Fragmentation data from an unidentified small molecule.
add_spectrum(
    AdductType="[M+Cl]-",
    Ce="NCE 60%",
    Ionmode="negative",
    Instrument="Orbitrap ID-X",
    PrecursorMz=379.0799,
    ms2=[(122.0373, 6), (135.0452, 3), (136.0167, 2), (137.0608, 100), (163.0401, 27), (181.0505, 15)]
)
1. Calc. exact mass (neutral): 344.1107
2. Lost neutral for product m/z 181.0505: C6H11ClO5
3. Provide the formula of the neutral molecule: C15H20O9
4. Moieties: carboxylic acid, phenol, alcohol, glycoside, benzene ring
5. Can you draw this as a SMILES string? O=C(O)CCc1cccc(O)c1OC1OC(CO)C(O)C(O)C1O
